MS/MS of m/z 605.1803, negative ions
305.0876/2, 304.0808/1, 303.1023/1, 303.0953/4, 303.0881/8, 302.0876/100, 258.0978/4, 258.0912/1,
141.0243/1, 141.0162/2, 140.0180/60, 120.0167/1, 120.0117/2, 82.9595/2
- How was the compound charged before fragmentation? [2M-H]-
- State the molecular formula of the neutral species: C13H18FNO4S
- Candidate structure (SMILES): CC(C)c1ccc(C(=O)O)cc1S(=O)(=O)N(C)CCF
- MS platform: Bruker timsTOF Pro 2
- Collision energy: stepped 20/40/60 eV
- CCS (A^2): 237.6
